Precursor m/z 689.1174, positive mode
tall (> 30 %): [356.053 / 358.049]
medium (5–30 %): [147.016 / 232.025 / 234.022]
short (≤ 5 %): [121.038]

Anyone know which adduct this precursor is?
[2M+Na]+
Elemental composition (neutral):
C14H12ClN5O3
Inferred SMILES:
Cc1cc(NC(=O)NCc2nc(-c3ccc(Cl)cc3)no2)no1
Identity:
1-{[3-(4-chlorophenyl)-1,2,4-oxadiazol-5-yl]methyl}-3-(5-methyl-1,2-oxazol-3-yl)urea
Which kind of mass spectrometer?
Bruker timsTOF Pro 2
Which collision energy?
40 eV
Collision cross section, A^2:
246.4
